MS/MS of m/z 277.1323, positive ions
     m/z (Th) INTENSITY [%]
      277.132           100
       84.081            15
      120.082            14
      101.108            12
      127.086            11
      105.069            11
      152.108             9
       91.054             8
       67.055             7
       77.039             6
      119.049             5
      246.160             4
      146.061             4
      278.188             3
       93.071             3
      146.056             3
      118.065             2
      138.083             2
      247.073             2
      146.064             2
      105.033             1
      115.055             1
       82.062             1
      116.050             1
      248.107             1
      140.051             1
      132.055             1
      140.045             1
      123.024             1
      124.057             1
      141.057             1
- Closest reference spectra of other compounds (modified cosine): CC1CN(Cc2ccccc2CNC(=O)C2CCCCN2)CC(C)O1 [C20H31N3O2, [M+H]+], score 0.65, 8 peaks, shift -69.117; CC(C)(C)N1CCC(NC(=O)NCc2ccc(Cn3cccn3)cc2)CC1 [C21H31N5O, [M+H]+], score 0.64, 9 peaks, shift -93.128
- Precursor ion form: [M+Na]+
- Which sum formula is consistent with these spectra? C13H19FN2O2
- Peaks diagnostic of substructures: 77.039 = phenyl
- Calc. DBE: 5
- Structure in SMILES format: CC(C)N(CCOc1ccc(F)cc1)CC(N)=O
- What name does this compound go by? 2-{[2-(4-fluorophenoxy)ethyl](propan-2-yl)amino}acetamide
- Instrument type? Bruker timsTOF Pro 2
- Collision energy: 20/40/60 eV combined
- Collision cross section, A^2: 164.4
